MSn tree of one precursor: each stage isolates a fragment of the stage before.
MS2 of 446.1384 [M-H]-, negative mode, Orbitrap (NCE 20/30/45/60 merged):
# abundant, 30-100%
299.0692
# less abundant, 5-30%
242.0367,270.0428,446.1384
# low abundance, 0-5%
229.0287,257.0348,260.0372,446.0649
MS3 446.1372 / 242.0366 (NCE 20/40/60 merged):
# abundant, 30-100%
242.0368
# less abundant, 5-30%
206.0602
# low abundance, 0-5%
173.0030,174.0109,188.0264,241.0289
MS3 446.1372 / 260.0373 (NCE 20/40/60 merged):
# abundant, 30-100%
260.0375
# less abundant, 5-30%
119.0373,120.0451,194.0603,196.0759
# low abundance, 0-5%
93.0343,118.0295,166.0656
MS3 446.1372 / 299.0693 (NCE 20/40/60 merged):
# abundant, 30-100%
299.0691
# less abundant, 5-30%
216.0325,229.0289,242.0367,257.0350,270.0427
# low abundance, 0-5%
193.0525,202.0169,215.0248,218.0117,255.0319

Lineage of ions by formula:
C24H21ClN5O2-, minus C9H9NO gives C15H12ClN4O-
Q: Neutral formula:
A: C24H22ClN5O2
Q: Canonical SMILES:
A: CCc1ccc(NC(=O)N2CCc3nc4cc(-c5ccccc5Cl)[nH]n4c(=O)c3C2)cc1
